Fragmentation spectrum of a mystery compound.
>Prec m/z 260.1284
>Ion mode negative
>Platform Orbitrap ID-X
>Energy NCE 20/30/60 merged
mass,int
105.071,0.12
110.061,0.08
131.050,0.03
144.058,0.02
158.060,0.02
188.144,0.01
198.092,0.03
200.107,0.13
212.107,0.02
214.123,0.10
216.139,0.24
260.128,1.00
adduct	[M-H]-
formula	C15H19NO3
name	1-(2,3-DIMETHYLBENZOYL)PIPERIDINE-2-CARBOXYLIC ACID
smiles	Cc1cccc(C(=O)N2CCCCC2C(=O)O)c1C
